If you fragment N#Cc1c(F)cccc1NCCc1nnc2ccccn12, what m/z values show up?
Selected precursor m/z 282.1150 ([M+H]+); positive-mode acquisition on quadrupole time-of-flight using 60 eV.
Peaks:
66.034 12
67.042 24
75.023 7 C6H3+
78.034 10
79.042 5
93.045 100
94.053 43
95.030 12 C6H4F+
102.034 25 C7H4N+
107.061 6
122.041 23 C7H5FN+
129.045 4 C8H5N2+
133.064 20 C7H7N3+
134.071 11 C7H8N3+
146.072 13 C8H8N3+
149.052 28 C8H6FN2+
Ion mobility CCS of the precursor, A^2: 158.8
